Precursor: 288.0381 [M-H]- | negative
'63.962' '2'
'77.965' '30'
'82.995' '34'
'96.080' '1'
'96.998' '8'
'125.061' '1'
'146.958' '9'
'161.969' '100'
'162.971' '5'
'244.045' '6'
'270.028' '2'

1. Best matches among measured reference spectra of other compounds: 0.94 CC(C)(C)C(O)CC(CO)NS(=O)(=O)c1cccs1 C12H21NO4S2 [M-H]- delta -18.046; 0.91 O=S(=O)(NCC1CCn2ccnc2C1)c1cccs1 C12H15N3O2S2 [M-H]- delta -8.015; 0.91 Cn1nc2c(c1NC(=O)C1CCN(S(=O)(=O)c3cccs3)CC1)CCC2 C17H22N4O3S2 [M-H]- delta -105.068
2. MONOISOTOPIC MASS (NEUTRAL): 289.0442
3. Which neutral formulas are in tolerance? C11H15NO4S2 (+3.9 ppm), C16H10ClF2N (-5.6 ppm), C8H11N5O5S (-9.4 ppm); 47 CHNOPSFCl formulas within 10 ppm
4. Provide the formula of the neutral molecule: C11H15NO4S2
5. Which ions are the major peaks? 244.045 C10H14NO2S2-; 161.969 C4H4NO2S2-; 146.958 C4H3O2S2-; 82.995 C4H3S-; 77.965 NO2S-
6. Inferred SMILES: O=C(O)CC1CCC(NS(=O)(=O)c2cccs2)C1
7. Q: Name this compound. rac-2-[(1R,3S)-3-(thiophene-2-sulfonamido)cyclopentyl]acetic acid
8. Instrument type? Bruker timsTOF Pro 2
9. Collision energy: 40 eV
10. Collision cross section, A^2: 170.6
